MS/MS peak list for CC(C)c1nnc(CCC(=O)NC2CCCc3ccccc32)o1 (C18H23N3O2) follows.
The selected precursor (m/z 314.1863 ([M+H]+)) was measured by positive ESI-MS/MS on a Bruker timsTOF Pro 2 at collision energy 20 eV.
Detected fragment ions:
strong (30-100%)	184.1087 131.0861 167.0820
